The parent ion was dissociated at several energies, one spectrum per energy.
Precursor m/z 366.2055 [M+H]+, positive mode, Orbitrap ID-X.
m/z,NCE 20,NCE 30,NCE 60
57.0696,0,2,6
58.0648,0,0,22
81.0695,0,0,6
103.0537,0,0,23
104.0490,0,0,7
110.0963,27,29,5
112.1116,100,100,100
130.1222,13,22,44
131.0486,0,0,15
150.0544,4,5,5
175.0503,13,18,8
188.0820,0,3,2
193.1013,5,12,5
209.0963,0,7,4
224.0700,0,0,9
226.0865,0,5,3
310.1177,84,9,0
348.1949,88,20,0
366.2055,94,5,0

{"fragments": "348.1949 C23H26NO2+; 193.1013 C15H13+; 131.0486 C9H7O+; 130.1222 C7H16NO+; 112.1116 C7H14N+; 110.0963 C7H12N+; 103.0537 C8H7+; 58.0648 C3H8N+", "formula": "C23H27NO3", "smiles": "CN1CCCCC1COC(=O)C1(O)c2ccccc2CCc2ccccc21"}
